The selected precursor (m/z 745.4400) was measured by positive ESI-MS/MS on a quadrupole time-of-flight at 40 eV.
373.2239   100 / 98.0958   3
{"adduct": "[2M+H]+", "neutral_mass": "372.2161", "formula": "C20H28N4O3", "precursor_ion": "C40H57N8O6+", "fragments": "373.2239 C20H29N4O3+", "smiles": "Cc1ccc(NC(=O)C2(C)CCNC2=O)cc1NC(=O)CN1CCCCC1"}
